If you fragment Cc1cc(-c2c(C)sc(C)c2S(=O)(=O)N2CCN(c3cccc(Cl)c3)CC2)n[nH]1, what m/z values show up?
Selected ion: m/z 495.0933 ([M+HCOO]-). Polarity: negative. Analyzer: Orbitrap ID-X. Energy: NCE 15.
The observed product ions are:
mz,intensity,formula
44.9975,9,
94.9799,5,
449.0859,100,C20H22ClN4O2S2-
